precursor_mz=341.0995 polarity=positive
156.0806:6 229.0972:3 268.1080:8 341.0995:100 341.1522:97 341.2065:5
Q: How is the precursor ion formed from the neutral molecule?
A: [M+Na]+
Q: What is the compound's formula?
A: C17H18O6
Q: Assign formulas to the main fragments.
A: 268.1080 C15H17NaO3+
Q: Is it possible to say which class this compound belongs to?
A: Organoheterocyclic compounds > Benzofurans
Q: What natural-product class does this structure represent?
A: Polyketides / Aromatic polyketides / Griseofulvins
Q: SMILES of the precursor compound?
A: COC1=CC(=O)CC(C)C12Oc1cc(OC)cc(OC)c1C2=O
Q: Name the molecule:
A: Dechlorogriseofulvin
Q: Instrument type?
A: Orbitrap ID-X
Q: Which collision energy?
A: NCE 20%
